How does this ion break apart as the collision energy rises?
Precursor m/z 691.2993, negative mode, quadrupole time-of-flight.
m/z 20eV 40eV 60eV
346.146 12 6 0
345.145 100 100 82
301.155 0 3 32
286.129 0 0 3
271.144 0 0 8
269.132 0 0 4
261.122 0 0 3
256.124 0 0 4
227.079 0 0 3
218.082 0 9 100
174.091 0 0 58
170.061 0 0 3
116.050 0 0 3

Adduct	[2M-H]-
Fragments	345.145 C18H21N2O5-; 301.155 C17H21N2O3-; 174.091 C11H12NO-
Formula	C18H22N2O5
Name	2-{4-[1-(2-methoxyethyl)-1H-indole-3-carbonyl]morpholin-2-yl}acetic acid
Smiles	C1(CC(=O)O)CN(C(=O)c2cn(CCOC)c3ccccc23)CCO1
